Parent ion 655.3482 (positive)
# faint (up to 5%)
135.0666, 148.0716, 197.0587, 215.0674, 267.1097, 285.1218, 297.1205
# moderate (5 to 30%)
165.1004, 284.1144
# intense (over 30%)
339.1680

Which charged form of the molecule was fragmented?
[2M+Na]+
What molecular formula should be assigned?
C18H24N2O3
Precursor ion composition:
C36H48N4NaO6+
Q: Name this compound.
N-(1-carbamoylcyclopentyl)-2-(cyclopropylmethoxy)-N-methylbenzamide
Structure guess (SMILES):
CN(C(=O)c1ccccc1OCC1CC1)C1(C(N)=O)CCCC1
MS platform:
Bruker timsTOF Pro 2
CE:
60 eV
CCS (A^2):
245.6
